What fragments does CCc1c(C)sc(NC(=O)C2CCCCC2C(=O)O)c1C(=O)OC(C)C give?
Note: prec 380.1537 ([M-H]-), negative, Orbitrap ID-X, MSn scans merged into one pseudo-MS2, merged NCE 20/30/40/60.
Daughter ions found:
Ion m/z | I
226.090 | 227
166.033 | 999
153.056 | 75
151.010 | 220
150.002 | 142
139.022 | 30
138.038 | 30
132.046 | 47
118.030 | 54
109.066 | 95
90.035 | 24
65.998 | 92
